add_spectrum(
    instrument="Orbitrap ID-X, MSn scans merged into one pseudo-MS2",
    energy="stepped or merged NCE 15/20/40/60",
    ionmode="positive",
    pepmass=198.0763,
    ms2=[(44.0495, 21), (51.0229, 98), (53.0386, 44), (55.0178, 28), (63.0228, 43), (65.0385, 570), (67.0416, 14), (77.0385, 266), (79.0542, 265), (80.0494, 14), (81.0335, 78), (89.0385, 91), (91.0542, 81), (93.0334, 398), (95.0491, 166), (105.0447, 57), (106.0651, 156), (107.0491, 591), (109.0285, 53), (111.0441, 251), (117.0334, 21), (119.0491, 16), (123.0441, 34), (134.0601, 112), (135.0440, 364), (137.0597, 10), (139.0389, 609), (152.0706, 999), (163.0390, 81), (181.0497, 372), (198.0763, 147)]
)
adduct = [M+H]+
candidate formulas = C9H11NO4 (+1.1 ppm), C7H13F2NOS (+2.2 ppm), C6H12FNO5 (-4.7 ppm)
formula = C9H11NO4
fragments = 181.0497 C9H9O4+, 152.0706 C8H10NO2+, 135.0440 C8H7O2+, 107.0491 C7H7O+, 93.0334 C6H5O+, 79.0542 C6H7+, 77.0385 C6H5+, 65.0385 C5H5+
diagnostic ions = 107.0491 = hydroxybenzyl, 77.0385 = phenyl
groups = carboxylic acid, phenol, primary amine, benzene ring
smiles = NC(Cc1ccc(O)c(O)c1)C(=O)O
name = Dl-dopa
reported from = Mucuna pruriens, Vicia faba, Beta vulgaris, Mucuna urens and others
